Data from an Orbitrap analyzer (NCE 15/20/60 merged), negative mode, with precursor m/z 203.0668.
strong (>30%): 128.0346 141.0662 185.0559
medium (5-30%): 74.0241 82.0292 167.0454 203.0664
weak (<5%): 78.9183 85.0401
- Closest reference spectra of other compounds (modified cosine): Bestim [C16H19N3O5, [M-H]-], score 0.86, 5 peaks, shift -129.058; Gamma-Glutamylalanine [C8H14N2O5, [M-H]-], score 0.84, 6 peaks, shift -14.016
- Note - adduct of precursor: [M-H]-
- Determine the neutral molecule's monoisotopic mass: 204.0746
- Provide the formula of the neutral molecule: C7H12N2O5
- Any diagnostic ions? 74.0241 = glycinate
- Structural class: Organic acids and derivatives > Carboxylic acids and derivatives
- Assigned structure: NC(CCC(=O)NCC(=O)O)C(=O)O
- Compound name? gamma-Glu-Gly
- From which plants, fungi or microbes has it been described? Dietes robinsoniana, Dietes iridioides and 2 more
